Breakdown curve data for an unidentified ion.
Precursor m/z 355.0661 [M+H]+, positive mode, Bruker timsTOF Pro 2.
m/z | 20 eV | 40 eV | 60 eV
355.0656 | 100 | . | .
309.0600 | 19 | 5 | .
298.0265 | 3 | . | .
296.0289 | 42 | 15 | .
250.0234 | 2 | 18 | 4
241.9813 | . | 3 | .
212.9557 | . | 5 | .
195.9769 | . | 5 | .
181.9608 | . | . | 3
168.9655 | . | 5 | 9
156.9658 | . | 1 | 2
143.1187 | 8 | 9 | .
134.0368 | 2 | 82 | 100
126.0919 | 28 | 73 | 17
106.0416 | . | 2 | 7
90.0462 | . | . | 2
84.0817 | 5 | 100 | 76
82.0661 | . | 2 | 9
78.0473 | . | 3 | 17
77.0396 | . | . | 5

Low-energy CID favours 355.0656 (C15H20BrN2O3+), whereas high-energy CID favours 134.0368 (C8H6O2+).
{"fragments": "309.0600 C14H18BrN2O+, 296.0289 C13H15BrNO2+, 250.0234 C12H13BrN+, 134.0368 C8H6O2+, 126.0919 C7H12NO+, 84.0817 C5H10N+, 78.0473 C6H6+", "formula": "C15H19BrN2O3", "smiles": "c1(Br)ccccc1C(C(=O)O)N1CCCC(NC(C)=O)C1"}
